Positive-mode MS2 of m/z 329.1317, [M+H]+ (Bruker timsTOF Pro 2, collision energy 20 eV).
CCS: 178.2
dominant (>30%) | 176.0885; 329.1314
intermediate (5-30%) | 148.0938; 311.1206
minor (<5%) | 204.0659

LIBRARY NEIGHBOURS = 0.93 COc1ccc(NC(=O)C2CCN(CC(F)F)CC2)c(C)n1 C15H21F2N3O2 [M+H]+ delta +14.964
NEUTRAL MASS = 328.1235
CANDIDATE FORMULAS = C13H21ClN6S (+2.2 ppm), C15H18F2N2O4 (+2.9 ppm), C12H26Cl2N4S (-3.4 ppm); 60 CHNOPSFCl formulas within 10 ppm
FORMULA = C15H18F2N2O4
FRAGMENTS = 311.1206 C15H17F2N2O3+; 176.0885 C8H12F2NO+; 148.0938 C7H12F2N+
NEUTRAL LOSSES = H2O (water) to 311.1206
SMILES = O=C(O)c1cc(NC(=O)C2CCN(CC(F)F)CC2)ccc1O
